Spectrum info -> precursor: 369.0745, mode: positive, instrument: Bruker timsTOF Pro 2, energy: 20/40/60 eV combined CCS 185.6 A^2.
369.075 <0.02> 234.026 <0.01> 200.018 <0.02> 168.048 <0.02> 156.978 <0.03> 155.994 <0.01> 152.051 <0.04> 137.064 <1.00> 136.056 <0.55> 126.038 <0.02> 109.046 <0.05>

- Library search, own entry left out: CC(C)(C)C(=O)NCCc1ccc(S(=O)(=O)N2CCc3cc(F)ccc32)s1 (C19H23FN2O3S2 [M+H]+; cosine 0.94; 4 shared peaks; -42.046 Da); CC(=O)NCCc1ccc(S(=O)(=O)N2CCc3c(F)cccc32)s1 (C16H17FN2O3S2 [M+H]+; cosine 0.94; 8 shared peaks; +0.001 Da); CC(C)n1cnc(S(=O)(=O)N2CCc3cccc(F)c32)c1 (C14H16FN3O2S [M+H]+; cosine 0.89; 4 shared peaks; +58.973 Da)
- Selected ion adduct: [M+H]+
- Best-fit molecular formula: C16H17FN2O3S2
- Label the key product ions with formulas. 156.978 C6H5OS2+, 136.056 C8H7FN+, 109.046 C7H6F+
- The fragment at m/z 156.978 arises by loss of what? C10H13FN2O2
- Characteristic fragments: 109.046 = fluorobenzyl
- Tentative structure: C1Cc2cc(F)ccc2N1S(=O)(=O)c1ccc(CCNC(C)=O)s1
